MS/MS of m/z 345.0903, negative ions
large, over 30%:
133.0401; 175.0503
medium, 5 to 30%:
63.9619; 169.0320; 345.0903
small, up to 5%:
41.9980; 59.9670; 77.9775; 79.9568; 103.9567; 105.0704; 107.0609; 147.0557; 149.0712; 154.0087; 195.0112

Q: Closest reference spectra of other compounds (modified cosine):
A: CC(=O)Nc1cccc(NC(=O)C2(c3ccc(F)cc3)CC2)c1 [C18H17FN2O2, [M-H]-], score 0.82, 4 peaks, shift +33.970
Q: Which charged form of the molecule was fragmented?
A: [M-H]-
Q: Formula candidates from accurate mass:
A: C18H11FN6O (-0.8 ppm), C14H22ClF3O2S (-1.6 ppm), C8H17F3N8S2 (+1.8 ppm), C17H18N2O4S (-3.3 ppm), C13H14N8O2S (+4.4 ppm); 48 CHNOPSFCl formulas within 5 ppm
Q: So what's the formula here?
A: C17H18N2O4S
Q: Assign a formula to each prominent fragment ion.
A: 195.0112 C9H7O3S-, 175.0503 C9H7N2O2-, 169.0320 C8H9O2S-, 133.0401 C7H5N2O-, 63.9619 O2S-
Q: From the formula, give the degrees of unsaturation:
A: 10
Q: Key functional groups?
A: amide, sulfone, benzene ring
Q: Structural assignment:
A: CC(=O)Nc1cccc(NC(=O)CS(=O)(=O)Cc2ccccc2)c1
Q: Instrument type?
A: Orbitrap ID-X
Q: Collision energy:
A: NCE 15/20/30/60 merged
